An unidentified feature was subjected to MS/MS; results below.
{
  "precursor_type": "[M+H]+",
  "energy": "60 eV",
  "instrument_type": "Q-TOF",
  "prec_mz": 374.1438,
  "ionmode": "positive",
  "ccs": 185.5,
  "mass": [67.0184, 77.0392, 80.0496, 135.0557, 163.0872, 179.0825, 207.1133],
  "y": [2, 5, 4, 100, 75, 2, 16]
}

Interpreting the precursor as [M+H]+ gives M = 374.1438 - 1.0073, i.e. 373.1365 Da.
Formula: C15H18F3N5O3, +0.9 ppm, RDBE 8 (one of 86 candidates at 10 ppm).
Peak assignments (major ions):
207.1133 C11H15N2O2+, loss of C4H4F3N3O
135.0557 C7H7N2O+, loss of C8H12F3N3O2
Formula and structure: C15H18F3N5O3; o1nc(C(F)(F)F)nc1CNC(=O)c1nn(CC)c2c1CC(C)OC2C
